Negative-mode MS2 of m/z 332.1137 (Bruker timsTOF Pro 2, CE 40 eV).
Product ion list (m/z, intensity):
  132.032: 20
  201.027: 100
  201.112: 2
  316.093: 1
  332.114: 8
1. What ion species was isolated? [M-H]-
2. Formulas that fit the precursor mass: C13H16ClN9 (-2.2 ppm), C16H14F3N5 (+2.5 ppm), C10H17ClFN9O (-5.7 ppm); 58 CHNOPSFCl formulas within 10 ppm
3. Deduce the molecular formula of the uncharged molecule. C16H14F3N5
4. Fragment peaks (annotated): 132.032 C5H2N5-
5. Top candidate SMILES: FC(F)(F)c1nc(NCc2ccc(C3CC3)cc2)c2nc[nH]c2n1
